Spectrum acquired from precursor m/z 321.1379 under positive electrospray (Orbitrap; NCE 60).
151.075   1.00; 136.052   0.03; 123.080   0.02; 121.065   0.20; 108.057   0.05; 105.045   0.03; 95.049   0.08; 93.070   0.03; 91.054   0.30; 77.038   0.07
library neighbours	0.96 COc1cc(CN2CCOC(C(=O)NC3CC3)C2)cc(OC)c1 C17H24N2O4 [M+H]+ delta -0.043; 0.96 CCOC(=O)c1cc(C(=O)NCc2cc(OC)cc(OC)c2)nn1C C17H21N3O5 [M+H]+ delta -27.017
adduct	[M+H]+
candidate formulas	C15H20N4O2S (-0.2 ppm), C15H26ClO3P (-0.6 ppm), C13H14F2N8 (-1.0 ppm), C17H21ClN2O2 (+4.6 ppm); 23 CHNOPSFCl formulas within 5 ppm
formula	C15H20N4O2S
name	1-[(3,5-dimethoxyphenyl)methyl]-4-(1,2,5-thiadiazol-3-yl)piperazine
smiles	COc1cc(CN2CCN(c3cnsn3)CC2)cc(OC)c1
